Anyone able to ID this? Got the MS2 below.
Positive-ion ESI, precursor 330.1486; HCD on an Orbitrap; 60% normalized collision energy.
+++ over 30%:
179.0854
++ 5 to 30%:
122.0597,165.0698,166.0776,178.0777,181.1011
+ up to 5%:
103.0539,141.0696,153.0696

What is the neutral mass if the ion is [M+H]+? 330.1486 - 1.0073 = 329.1413 Da.
For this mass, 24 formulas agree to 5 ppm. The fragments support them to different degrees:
C12H17F2N7O2 +0.4 ppm, 100%
C22H19NO2 -0.8 ppm, 100%
C15H16FN7O +3.9 ppm, 100%
C19H20FNO3 -4.2 ppm, 100%
Tie-break: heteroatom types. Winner C22H19NO2 (-0.8 ppm, RDBE 14); runner-up C12H17F2N7O2 needs more element kinds.
Fragment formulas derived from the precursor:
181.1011 C14H13+, loss of C8H7NO2
179.0854 C14H11+, loss of C8H9NO2
178.0777 C14H10+, loss of C8H10NO2
166.0776 C13H10+, loss of C9H10NO2
165.0698 C13H9+, loss of C9H11NO2
122.0597 C7H8NO+, loss of C15H12O
Compound: N-(4-methoxyphenyl)-9-methyl-9H-fluorene-9-carboxamide. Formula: C22H19NO2. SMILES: COc1ccc(NC(=O)C2(C)c3ccccc3-c3ccccc32)cc1.
